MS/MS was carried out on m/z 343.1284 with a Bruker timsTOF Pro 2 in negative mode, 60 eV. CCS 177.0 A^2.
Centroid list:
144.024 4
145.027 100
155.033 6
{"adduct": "[M-H]-", "neutral_mass": "344.1348", "candidate_formulas": "C17H23F2O3P (+1.1 ppm), C12H25ClN2O7 (+1.9 ppm), C16H19F3N2O3 (+2.6 ppm), C16H25O6P (-9.3 ppm); 72 CHNOPSFCl formulas within 10 ppm", "formula": "C16H19F3N2O3", "name": "N-[2-(oxolan-2-yl)ethyl]-2-{[4-(trifluoromethyl)phenyl]formamido}acetamide", "smiles": "O=C(CNC(=O)c1ccc(C(F)(F)F)cc1)NCCC1CCCO1"}
